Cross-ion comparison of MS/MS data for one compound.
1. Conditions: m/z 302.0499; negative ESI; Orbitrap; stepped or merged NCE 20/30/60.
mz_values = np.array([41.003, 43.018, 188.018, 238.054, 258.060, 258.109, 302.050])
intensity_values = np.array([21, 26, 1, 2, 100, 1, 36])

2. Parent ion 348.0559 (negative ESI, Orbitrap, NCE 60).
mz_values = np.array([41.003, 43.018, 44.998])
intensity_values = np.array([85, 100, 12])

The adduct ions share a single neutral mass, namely 303.0572 from 302.0499 as [M-H]-; 303.0577 from 348.0559 as [M+HCOO]-.
formula	C12H14FNO5S
fragments	from the [M-H]- precursor, 258.060 C11H13FNO3S-; 43.018 C2H3O-; 41.003 C2HO-
smiles	Cc1cccc(S(=O)(=O)N2CCOC(C(=O)O)C2)c1F
